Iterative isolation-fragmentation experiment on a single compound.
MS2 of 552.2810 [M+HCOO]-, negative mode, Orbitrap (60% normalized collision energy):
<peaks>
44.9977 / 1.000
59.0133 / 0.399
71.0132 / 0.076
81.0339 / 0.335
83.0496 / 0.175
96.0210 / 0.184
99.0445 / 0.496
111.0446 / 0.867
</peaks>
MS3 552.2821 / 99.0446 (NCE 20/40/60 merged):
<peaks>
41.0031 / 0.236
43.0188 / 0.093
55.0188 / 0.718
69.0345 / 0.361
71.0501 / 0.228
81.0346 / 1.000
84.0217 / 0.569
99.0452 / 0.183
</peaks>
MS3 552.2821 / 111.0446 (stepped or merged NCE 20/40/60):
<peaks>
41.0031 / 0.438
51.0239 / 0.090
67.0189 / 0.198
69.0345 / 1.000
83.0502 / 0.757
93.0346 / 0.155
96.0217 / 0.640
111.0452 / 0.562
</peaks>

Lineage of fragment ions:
C28H42NO10-, minus C23H35NO8 gives C5H7O2-
C28H42NO10-, minus C22H35NO8 gives C6H7O2-
Question: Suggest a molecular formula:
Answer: C27H41NO8
Question: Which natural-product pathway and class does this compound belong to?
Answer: Fatty acids > Fatty amides
Question: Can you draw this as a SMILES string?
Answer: CC(=O)OC(C)C=CC(=O)NC1CC(C)C(CC=C(C)C=CC2OC(C)(O)CC3(CO3)C2O)OC1C
